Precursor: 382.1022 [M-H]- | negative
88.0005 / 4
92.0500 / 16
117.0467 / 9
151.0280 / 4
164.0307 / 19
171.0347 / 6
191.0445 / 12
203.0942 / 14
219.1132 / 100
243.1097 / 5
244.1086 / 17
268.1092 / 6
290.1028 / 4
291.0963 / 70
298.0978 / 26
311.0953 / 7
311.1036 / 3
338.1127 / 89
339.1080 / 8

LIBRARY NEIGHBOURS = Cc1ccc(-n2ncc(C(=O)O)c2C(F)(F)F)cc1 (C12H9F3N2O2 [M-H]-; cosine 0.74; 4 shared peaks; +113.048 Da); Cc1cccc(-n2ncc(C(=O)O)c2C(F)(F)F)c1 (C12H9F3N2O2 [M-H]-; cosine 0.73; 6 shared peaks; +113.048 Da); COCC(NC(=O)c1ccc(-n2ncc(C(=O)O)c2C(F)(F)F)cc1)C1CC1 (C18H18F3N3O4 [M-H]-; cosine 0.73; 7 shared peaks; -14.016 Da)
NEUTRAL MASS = 383.1093
CANDIDATE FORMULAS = C17H16F3N3O4 (+0.5 ppm), C12H22FN5O4S2 (-0.6 ppm), C21H19FNO3P (+2.1 ppm), C13H18N7O5P (-3.2 ppm); 136 CHNOPSFCl formulas within 10 ppm
FORMULA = C17H16F3N3O4
NEUTRAL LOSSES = CO2 (carbon dioxide) to 338.1127
SMILES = O=C(NC1CCOCC1)c1ccc(-n2ncc(C(=O)O)c2C(F)(F)F)cc1
NAME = 1-{4-[(oxan-4-yl)carbamoyl]phenyl}-5-(trifluoromethyl)-1H-pyrazole-4-carboxylic acid
INSTRUMENT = Bruker timsTOF Pro 2
COLLISION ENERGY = 40 eV
CCS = 211.8
